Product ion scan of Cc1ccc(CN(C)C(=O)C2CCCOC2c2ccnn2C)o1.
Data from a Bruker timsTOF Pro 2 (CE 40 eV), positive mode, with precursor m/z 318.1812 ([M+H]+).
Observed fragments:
• 95.0497=100.0 C6H7O+
• 108.0817=2.5 C7H10N+
• 121.0763=2.1 C7H9N2+
• 124.0765=7.8 C7H10NO+
• 137.0721=8.6 C7H9N2O+
• 149.1082=4.9 C9H13N2+
• 165.1033=9.1 C9H13N2O+
• 167.1188=7.3 C9H15N2O+
• 175.0873=4.8 C10H11N2O+
• 193.0986=4.3 C10H13N2O2+
CCS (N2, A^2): 172.6
